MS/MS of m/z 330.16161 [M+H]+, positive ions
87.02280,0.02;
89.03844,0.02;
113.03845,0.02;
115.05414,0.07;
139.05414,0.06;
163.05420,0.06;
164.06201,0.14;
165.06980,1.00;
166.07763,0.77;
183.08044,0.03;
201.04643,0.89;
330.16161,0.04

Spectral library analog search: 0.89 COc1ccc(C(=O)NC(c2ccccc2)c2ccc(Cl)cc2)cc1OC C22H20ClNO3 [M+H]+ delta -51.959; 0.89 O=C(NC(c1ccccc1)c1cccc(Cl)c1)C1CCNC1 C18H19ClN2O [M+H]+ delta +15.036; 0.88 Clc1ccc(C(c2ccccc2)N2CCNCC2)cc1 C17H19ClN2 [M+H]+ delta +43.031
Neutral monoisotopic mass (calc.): 329.1546
Based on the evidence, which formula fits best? C20H24ClNO
Note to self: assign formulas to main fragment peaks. 201.04643 C13H10Cl+, 166.07763 C13H10+, 165.06980 C13H9+
Give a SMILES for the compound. Clc1ccc(C(OCCN2CCCCC2)c2ccccc2)cc1
Proposed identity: cloperastine
MS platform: Orbitrap ID-X, MSn scans merged into one pseudo-MS2
Energy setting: stepped or merged NCE 15/20/40/60
